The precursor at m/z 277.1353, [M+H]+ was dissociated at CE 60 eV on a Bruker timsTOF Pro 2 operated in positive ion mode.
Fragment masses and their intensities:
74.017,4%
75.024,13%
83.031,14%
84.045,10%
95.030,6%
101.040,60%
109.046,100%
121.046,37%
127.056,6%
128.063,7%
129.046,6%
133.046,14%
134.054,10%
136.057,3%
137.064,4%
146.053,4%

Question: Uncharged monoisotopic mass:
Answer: 276.1274
Question: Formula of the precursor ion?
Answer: C15H18FN2O2+
Question: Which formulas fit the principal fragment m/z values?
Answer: 133.046 C9H6F+, 121.046 C8H6F+, 109.046 C7H6F+
Question: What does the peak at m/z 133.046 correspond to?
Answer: C9H6F+
Question: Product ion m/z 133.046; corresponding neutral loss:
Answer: C6H12N2O2
Question: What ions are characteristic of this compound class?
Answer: 109.046 = fluorobenzyl
Question: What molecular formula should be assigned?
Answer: C15H17FN2O2
Question: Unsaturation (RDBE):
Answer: 8
Question: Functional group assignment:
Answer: amide, lactam, benzene ring, aryl fluoride
Question: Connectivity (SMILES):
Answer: C1CC1(CNC(=O)C1CCC(=O)N1)c1ccc(F)cc1
